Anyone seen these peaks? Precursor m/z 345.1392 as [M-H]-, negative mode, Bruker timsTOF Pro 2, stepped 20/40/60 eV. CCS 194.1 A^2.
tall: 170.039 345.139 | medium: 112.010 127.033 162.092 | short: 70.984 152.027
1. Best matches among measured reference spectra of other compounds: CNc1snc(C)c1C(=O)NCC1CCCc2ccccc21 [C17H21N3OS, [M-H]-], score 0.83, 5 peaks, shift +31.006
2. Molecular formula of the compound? C17H22N4O2S
3. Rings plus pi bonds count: 9
4. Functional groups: amide, benzene ring
5. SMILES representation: CCCC(=O)Nc1ccc(CNC(=O)c2c(C)nsc2NC)cc1
